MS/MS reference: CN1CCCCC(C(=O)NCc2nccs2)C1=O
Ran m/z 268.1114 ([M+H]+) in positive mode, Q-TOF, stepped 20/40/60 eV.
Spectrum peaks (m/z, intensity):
[MZ 84.0820 INT 0.14 C5H10N+ / MZ 98.0070 INT 0.12 C4H4NS+ / MZ 98.0975 INT 0.04 C6H12N+ / MZ 115.0334 INT 0.18 C4H7N2S+ / MZ 126.0922 INT 0.11 C7H12NO+ / MZ 154.0873 INT 1.00 C8H12NO2+ / MZ 250.1019 INT 0.04 C12H16N3OS+ / MZ 268.1123 INT 0.46 C12H18N3O2S+]
Ion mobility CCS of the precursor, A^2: 157.0
